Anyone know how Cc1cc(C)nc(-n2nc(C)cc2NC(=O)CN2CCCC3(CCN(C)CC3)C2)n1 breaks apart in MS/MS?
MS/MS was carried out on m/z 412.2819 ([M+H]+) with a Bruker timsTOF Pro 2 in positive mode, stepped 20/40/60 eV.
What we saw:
124.113 8 C8H14N+
136.113 11 C9H14N+
150.129 21 C10H16N+
181.171 72 C11H21N2+
204.125 6 C10H14N5+
412.284 100 C22H34N7O+
